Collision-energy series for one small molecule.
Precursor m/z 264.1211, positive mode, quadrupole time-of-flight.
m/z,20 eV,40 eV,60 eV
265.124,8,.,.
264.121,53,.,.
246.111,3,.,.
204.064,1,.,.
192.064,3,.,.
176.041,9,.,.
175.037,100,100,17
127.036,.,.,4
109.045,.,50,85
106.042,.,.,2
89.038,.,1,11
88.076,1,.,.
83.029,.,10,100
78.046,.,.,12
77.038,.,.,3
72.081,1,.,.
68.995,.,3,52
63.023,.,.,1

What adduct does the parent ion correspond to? [M+H]+
What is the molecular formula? C12H16F3NO2
2D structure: CCC(CO)NCc1cccc(OC(F)(F)F)c1
